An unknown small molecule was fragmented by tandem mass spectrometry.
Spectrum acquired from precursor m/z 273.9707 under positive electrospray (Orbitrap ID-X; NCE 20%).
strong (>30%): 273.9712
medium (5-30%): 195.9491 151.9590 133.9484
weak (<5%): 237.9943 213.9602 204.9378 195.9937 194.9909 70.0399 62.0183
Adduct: [M+H]+
Formula: C10H6Cl3N3
Smiles: ClC(=Cn1cncn1)c1ccc(Cl)cc1Cl
Name: Loreclezole
